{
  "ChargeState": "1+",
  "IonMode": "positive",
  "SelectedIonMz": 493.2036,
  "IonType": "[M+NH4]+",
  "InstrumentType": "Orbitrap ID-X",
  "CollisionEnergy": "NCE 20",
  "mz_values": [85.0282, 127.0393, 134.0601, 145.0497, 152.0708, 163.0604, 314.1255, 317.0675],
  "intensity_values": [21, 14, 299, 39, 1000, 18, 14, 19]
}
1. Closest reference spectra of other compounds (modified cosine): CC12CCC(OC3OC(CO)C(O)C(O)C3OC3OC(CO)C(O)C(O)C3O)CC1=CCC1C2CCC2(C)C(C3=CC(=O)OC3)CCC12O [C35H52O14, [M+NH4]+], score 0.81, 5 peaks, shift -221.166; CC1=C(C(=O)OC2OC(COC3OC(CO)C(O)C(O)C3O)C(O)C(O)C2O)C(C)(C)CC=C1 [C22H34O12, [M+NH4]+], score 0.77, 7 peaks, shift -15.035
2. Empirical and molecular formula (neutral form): C20H29NO12
3. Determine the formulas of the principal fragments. 152.0708 C8H10NO2+; 145.0497 C6H9O4+; 134.0601 C8H8NO+
4. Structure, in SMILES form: NC(=O)C(OC1OC(COC2OC(CO)C(O)C(O)C2O)C(O)C(O)C1O)c1ccccc1
